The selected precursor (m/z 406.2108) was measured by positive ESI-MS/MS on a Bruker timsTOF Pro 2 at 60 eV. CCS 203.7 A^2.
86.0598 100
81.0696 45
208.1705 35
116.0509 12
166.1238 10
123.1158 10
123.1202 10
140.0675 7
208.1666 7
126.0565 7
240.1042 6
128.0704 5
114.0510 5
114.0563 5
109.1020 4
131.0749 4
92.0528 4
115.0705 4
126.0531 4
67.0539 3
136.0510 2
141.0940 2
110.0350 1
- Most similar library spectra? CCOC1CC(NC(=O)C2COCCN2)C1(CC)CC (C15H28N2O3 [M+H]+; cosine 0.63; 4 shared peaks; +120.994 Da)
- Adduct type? [M+Na]+
- Possible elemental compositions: C22H29N3O3 (+1.8 ppm), C19H36ClF2NS (-2.4 ppm), C12H27F2N9O3 (+2.8 ppm), C14H34ClN7OS (-4.8 ppm), C15H34N3O6P (+8.0 ppm); 48 CHNOPSFCl formulas within 10 ppm
- Give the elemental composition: C22H29N3O3
- Formula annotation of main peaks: 208.1705 C13H22NO+, 86.0598 C4H8NO+, 81.0696 C6H9+
- Hydrogen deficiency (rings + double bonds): 10
- So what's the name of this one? 1-(decahydroquinolin-1-yl)-4-[3-(4-methoxyphenyl)-1,2,4-oxadiazol-5-yl]butan-1-one
- Suggested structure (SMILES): COc1ccc(-c2noc(CCCC(=O)N3CCCC4CCCCC43)n2)cc1
